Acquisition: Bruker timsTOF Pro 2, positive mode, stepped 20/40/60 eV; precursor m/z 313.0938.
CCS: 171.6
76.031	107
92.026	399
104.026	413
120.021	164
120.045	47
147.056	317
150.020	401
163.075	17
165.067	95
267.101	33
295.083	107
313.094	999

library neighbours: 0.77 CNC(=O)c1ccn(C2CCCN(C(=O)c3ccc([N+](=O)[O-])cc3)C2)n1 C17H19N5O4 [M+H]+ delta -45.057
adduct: [M+H]+
candidate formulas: C12H21FO4S2 (0.0 ppm), C15H12N4O4 (+2.1 ppm), C12H16ClF3N2O2 (+4.1 ppm), C13H9FN8O (-5.8 ppm), C7H17Cl2F3N6 (+6.9 ppm); 55 CHNOPSFCl formulas within 10 ppm
formula: C15H12N4O4
precursor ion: C15H13N4O4+
smiles: Cc1oc2ncnc(NC(=O)c3ccc([N+](=O)[O-])cc3)c2c1C
